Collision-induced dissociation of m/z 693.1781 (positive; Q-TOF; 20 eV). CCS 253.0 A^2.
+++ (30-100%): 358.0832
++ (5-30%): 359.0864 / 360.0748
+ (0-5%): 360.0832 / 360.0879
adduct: [2M+Na]+
neutral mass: 335.0940
formula: C15H17N3O4S
